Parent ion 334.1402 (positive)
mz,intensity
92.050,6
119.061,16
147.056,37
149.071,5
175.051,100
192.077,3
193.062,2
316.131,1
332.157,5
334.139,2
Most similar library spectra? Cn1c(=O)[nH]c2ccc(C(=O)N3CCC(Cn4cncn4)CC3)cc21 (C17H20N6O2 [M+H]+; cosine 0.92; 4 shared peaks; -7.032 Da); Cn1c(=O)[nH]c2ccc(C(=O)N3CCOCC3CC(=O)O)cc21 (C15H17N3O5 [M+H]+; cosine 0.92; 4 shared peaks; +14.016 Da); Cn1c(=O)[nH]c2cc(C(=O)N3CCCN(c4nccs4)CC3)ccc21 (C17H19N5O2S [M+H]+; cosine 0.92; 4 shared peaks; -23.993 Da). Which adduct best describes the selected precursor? [M+H]+. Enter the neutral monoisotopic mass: 333.1325. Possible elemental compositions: C16H19N3O5 (+1.4 ppm), C16H20ClN5O (-8.1 ppm), C11H23Cl2F2N5 (+9.2 ppm); 53 CHNOPSFCl formulas within 10 ppm. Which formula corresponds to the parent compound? C16H19N3O5. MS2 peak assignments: 175.051 C9H7N2O2+, 149.071 C8H9N2O+, 147.056 C8H7N2O+, 119.061 C7H7N2+, 92.050 C6H6N+. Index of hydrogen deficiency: 9. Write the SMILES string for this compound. n1(C)c(=O)[nH]c2ccc(C(=O)NC3(CC(=O)O)CCOCC3)cc21. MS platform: Bruker timsTOF Pro 2. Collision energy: stepped 20/40/60 eV. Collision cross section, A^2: 178.8.
